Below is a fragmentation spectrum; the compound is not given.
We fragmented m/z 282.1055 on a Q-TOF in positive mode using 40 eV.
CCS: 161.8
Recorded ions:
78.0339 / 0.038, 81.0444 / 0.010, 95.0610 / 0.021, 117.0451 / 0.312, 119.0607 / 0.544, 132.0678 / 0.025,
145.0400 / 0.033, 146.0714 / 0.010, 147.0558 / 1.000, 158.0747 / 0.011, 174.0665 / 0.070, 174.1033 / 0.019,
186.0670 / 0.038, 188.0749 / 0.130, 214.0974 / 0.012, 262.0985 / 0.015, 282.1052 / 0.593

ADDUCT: [M+H]+
NEUTRAL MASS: 281.0976
PRECURSOR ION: C13H14F2N3O2+
FRAGMENTS: 147.0558 C8H7N2O+; 119.0607 C7H7N2+; 117.0451 C7H5N2+
FORMULA: C13H13F2N3O2
RDBE: 8
GROUPS: amide; pyridine; morpholine; imidazole
NAME: 2-(difluoromethyl)-4-{imidazo[1,2-a]pyridine-6-carbonyl}morpholine
SMILES: O=C(c1ccc2nccn2c1)N1CCOC(C(F)F)C1
